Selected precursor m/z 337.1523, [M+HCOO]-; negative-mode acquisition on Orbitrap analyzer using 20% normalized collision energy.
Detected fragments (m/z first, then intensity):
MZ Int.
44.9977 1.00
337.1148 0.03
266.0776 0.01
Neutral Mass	292.1535
Formula	C14H20N4O3
Groups	amide; urea; pyridine; piperazine
Smiles	N(CC)C(=O)N1CCN(C(=O)c2ccn(C)c(=O)c2)CC1
